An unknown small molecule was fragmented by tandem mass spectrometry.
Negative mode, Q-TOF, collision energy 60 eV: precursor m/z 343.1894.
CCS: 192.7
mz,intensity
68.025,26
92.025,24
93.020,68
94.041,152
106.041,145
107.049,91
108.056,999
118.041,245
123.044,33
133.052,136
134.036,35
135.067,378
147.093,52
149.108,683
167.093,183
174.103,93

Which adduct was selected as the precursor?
[M-H]-
Which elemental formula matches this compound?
C17H24N6O2
Structure, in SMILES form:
COC1CC(c2ncn[nH]2)N(C(=O)c2cc(C3CCCCC3)n[nH]2)C1
